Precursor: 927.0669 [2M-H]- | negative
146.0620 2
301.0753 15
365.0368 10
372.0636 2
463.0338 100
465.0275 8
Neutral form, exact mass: 464.0380. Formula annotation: C19H17ClN4O4S2. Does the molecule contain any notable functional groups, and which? amide; sulfonamide; benzene ring; thiazole; aryl chloride. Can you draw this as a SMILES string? O=C(CCNC(=O)c1ccc(Cl)cc1)Nc1ccc(S(=O)(=O)Nc2nccs2)cc1. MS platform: Bruker timsTOF Pro 2. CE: 20/40/60 eV combined. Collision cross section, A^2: 273.3.
